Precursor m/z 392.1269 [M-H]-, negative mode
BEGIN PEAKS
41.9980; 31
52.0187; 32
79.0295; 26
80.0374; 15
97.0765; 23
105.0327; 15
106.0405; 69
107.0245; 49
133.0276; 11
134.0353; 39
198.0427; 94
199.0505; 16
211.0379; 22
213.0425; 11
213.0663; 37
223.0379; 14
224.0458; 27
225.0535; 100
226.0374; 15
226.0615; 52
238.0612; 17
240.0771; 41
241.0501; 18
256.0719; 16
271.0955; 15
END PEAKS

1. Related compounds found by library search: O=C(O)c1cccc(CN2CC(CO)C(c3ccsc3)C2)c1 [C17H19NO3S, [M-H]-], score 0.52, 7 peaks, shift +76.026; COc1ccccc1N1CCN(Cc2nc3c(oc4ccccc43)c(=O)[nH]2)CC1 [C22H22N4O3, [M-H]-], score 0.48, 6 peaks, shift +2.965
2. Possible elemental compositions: C14H16F5N7O (+1.3 ppm), C16H22F3N3O3S (+2.0 ppm), C21H28ClNS2 (-2.5 ppm), C18H23N3O5S (-4.2 ppm), C13H22Cl2FN9 (-4.4 ppm); 68 CHNOPSFCl formulas within 5 ppm
3. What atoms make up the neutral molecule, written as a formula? C18H23N3O5S
4. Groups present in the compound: amide; sulfone; methoxy; benzene ring; pyrazole
5. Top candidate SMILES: CC(C)(C)n1nc2c(c1NC(=O)c1cccc(OC)c1OC)CS(=O)(=O)C2
6. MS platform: Orbitrap ID-X
7. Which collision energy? NCE 60%
